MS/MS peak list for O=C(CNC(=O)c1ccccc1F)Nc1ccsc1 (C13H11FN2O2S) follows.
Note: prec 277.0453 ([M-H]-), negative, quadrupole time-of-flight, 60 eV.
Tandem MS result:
98.007 | 1.00
75.024 | 0.70
96.999 | 0.44
95.029 | 0.09
96.996 | 0.07
95.031 | 0.05
156.032 | 0.03
102.035 | 0.02
CCS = 163.6
